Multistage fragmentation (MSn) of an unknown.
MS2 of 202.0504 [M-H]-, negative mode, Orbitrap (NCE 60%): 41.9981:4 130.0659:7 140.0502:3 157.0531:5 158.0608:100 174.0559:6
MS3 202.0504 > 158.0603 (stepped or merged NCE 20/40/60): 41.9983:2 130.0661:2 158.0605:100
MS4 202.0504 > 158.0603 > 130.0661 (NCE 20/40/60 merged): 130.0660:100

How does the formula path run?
C11H8NO3- -(CO2)-> C10H8NO- -(CO)-> C9H8N-
1. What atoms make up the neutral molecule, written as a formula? C11H9NO3
2. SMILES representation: Cc1c(C(=O)O)[nH]c(=O)c2ccccc12
